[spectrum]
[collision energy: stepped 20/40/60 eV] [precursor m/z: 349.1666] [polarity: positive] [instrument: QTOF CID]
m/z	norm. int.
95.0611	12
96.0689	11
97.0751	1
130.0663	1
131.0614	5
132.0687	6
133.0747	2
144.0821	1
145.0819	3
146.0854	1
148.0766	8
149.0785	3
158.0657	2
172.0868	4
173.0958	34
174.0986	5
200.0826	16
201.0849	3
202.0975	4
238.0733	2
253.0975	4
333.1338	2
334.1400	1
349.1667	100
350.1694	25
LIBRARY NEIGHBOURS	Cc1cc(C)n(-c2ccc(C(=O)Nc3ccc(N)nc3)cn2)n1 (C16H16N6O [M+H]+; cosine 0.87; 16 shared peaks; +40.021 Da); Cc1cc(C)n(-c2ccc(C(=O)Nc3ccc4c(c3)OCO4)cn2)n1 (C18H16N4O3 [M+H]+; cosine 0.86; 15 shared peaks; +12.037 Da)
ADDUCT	[M+H]+
CANDIDATE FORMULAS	C20H20N4O2 (+2.0 ppm), C18H25N2O3P (-2.7 ppm), C10H27ClFN6O2P (-3.6 ppm), C17H24ClF3N2 (+3.8 ppm), C12H27ClF2N4OS (+8.9 ppm); 63 CHNOPSFCl formulas within 10 ppm
FORMULA	C20H20N4O2
FRAGMENTS	253.0975 C15H13N2O2+, 202.0975 C11H12N3O+, 200.0826 C11H10N3O+, 172.0868 C10H10N3+, 148.0766 C9H10NO+, 96.0689 C5H8N2+, 95.0611 C5H7N2+
SMILES	Cc1cc(C)n(-c2ccc(C(=O)N(C)c3ccc4c(c3)CCO4)cn2)n1
